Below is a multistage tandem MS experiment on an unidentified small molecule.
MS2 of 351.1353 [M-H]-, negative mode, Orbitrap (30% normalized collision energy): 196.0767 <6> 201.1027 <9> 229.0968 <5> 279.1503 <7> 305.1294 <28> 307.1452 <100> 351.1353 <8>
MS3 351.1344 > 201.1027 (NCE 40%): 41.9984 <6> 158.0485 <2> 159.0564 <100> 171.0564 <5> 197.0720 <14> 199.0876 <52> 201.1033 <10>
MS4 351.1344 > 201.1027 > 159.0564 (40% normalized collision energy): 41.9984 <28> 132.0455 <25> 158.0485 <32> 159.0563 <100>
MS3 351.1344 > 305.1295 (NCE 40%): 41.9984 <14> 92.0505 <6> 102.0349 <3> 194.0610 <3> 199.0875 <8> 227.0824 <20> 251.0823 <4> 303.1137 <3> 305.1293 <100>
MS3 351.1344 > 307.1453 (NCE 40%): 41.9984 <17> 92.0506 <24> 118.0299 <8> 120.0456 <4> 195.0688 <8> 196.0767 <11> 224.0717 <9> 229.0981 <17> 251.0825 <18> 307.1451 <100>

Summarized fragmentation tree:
C20H19N2O4- -(C8H6O3)-> C12H13N2O- -(C3H6)-> C9H7N2O-
C20H19N2O4- -(CH2O2)-> C19H17N2O2-
C20H19N2O4- -(CO2)-> C19H19N2O2-
{"formula": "C20H20N2O4", "smiles": "O=C(O)c1cccc(C(=O)Nc2cccc(C(=O)N3CCCCC3)c2)c1"}
